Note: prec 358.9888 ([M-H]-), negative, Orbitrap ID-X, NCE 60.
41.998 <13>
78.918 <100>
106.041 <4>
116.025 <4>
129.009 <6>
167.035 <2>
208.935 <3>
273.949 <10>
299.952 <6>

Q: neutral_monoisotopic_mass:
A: 359.9970
Q: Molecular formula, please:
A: C13H9BrN6O2
Q: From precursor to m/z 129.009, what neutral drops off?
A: C6H7BrN4O
Q: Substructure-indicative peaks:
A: 78.918 = bromide, 41.998 = cyanate
Q: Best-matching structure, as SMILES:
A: Cn1cc(-c2noc(-c3cc(Br)cc4[nH]c(=O)[nH]c34)n2)cn1
